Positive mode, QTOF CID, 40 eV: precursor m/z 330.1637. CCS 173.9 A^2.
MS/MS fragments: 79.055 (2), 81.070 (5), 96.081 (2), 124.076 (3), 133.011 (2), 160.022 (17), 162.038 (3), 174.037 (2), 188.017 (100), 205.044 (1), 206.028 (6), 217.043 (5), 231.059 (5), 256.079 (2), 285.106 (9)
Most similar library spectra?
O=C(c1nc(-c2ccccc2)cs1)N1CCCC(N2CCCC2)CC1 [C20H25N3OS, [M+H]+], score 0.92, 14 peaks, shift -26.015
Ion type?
[M+H]+
Elemental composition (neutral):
C18H23N3OS
Putative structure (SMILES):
CN(C)C1CCCN(C(=O)c2nc(-c3ccccc3)cs2)CC1
Molecule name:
N,N-dimethyl-1-(4-phenyl-1,3-thiazole-2-carbonyl)azepan-4-amine
